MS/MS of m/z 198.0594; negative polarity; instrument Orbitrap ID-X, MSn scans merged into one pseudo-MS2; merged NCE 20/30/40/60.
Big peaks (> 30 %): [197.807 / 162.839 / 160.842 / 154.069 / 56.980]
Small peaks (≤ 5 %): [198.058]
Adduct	[M-H]-
Formula	C9H13NO2S
Smiles	CC(C)(C)Cc1ncc(C(=O)O)s1
